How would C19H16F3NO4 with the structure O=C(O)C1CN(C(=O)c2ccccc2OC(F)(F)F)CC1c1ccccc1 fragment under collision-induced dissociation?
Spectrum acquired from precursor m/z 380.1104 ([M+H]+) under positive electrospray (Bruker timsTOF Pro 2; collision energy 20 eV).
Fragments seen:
189.0162	100
380.1111	91
362.1007	26
174.0917	10
360.1048	4
342.0944	4
145.0650	2
CCS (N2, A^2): 178.2
